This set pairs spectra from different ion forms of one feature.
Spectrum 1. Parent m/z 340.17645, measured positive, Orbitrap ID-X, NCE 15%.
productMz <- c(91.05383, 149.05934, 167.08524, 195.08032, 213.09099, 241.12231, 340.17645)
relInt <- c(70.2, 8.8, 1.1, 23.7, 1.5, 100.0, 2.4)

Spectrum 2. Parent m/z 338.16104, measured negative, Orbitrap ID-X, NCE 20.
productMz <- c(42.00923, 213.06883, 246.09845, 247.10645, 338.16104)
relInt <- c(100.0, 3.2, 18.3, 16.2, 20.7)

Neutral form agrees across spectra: 339.1692 from 340.17645 as [M+H]+, 339.1683 from 338.16104 as [M-H]-.
{"formula": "C18H21N5O2", "fragments": "from the [M-H]- precursor, 247.10645 C11H13N5O2-; 246.09845 C11H12N5O2-", "smiles": "CCOc1cc(CNc2nnnn2C)ccc1OCc1ccccc1"}
